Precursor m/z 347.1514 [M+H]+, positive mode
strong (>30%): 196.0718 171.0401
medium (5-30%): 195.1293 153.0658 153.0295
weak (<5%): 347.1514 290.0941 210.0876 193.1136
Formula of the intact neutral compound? C17H19FN4O3. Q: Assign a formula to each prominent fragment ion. 196.0718 C8H10N3O3+; 195.1293 C11H16FN2+; 153.0295 C6H5N2O3+. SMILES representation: CC1CN(c2cccc(F)c2)CCN1C(=O)c1cn(C)c(=O)[nH]c1=O. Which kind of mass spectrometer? Orbitrap ID-X. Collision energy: NCE 30.
